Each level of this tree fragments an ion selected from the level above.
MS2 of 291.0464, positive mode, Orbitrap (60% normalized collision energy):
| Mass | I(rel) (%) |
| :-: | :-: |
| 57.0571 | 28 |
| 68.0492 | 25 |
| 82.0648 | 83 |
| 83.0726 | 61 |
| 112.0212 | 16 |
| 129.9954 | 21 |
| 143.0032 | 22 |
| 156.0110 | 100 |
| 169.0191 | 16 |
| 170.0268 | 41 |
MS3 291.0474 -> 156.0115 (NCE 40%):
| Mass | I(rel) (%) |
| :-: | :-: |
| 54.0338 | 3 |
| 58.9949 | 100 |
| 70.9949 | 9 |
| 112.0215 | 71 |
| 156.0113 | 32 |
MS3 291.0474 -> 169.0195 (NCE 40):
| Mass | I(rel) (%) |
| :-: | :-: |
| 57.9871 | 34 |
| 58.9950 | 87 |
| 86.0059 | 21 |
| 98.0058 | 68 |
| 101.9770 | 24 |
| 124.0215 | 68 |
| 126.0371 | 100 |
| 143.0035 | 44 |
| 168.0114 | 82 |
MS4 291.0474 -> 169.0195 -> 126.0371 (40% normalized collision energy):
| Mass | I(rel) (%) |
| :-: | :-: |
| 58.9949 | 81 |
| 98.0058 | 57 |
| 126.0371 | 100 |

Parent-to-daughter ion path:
C10H15N2O4S2+ -(C4H9NO2S)-> C6H6NO2S+
C10H15N2O4S2+ -(C3H8NO2S)-> C7H7NO2S+
What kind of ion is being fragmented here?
[M+H]+
Composition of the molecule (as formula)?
C10H14N2O4S2
Structure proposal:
C1CN(S(C)(=O)=O)CCC1c1ncc(C(=O)O)s1
What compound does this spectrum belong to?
2-(1-methanesulfonylpiperidin-4-yl)-1,3-thiazole-5-carboxylic acid
